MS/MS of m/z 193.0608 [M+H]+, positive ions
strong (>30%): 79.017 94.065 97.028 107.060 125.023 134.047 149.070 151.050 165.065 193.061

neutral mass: 192.0535
candidate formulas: C9H8N2O3 (+0.2 ppm), C7H10F2N2S (+1.3 ppm)
formula: C9H8N2O3
fragments: 165.065 C8H9N2O2+, 151.050 C7H7N2O2+, 149.070 C8H9N2O+, 134.047 C7H6N2O+, 107.060 C6H7N2+
smiles: Cn1c(=O)[nH]c2cc(C(=O)O)ccc21
instrument: Orbitrap ID-X
collision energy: NCE 45%
